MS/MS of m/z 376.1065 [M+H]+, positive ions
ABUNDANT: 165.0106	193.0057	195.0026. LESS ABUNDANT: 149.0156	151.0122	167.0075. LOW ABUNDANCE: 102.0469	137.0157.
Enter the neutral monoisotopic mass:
375.0986
Formulas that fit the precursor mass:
C10H20Cl2FN7O3 (+0.9 ppm), C18H18ClN3O4 (+1.7 ppm), C19H13N5O4 (+6.6 ppm); 125 CHNOPSFCl formulas within 10 ppm
Formula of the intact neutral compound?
C18H18ClN3O4
Annotate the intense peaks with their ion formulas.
193.0057 C10H6ClO2+, 165.0106 C9H6ClO+, 149.0156 C9H6Cl+
Best-matching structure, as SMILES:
COC1CC(c2nnc(C)o2)N(C(=O)C2=Cc3cc(Cl)ccc3OC2)C1
What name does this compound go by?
2-[(2R,4R)-1-(6-chloro-2H-chromene-3-carbonyl)-4-methoxypyrrolidin-2-yl]-5-methyl-1,3,4-oxadiazole
Which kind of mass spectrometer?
Bruker timsTOF Pro 2
Which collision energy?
40 eV
CCS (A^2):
190.0
